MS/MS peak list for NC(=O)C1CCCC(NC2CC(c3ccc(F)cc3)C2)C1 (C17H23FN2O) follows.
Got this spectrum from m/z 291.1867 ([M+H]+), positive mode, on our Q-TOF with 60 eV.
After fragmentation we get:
mass=109.045; rel=100 | mass=81.071; rel=16 | mass=134.053; rel=15 | mass=133.045; rel=11 | mass=83.030; rel=9 | mass=128.063; rel=8 | mass=83.087; rel=8 | mass=79.055; rel=6 | mass=127.055; rel=5 | mass=129.070; rel=5 | mass=108.082; rel=4 | mass=126.092; rel=4 | mass=146.053; rel=4 | mass=147.060; rel=3 | mass=149.076; rel=3 | mass=101.039; rel=3
